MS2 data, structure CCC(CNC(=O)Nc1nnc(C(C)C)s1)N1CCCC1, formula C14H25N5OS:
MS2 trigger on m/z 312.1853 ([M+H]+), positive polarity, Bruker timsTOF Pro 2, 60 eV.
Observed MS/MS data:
• (170.039,43)
• (169.134,100)
• (127.088,74)
• (127.033,16)
• (126.128,67)
• (97.090,13)
• (84.082,60)
• (72.082,61)
